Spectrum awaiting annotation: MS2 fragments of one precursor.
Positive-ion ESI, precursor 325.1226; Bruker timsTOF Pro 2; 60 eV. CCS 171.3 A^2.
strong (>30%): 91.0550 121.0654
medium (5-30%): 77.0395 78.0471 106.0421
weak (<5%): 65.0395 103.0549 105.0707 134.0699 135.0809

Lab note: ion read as [M+H]+, so M = 325.1226 - 1.0073 = 324.1153 Da.
Accurate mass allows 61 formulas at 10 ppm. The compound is C15H20N2O4S (+2.9 ppm, 7 rings plus double bonds).
Fragment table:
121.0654 C8H9O+, loss of C7H12N2O3S
106.0421 C7H6O+, loss of C8H15N2O3S
91.0550 C7H7+, loss of C8H14N2O4S; benzyl/tropylium
78.0471 C6H6+, loss of C9H15N2O4S
77.0395 C6H5+, loss of C9H16N2O4S; phenyl
Rough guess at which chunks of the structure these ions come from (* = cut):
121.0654 *Cc1cccc(OC)c1
106.0421 *c1cccc(OC)c1
91.0550 *Cc1cccc(*)c1
78.0471 *c1cccc(*)c1
Everything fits COc1cccc(CS(=O)(=O)Cc2nnc(C(C)(C)C)o2)c1, a C15H20N2O4S molecule.
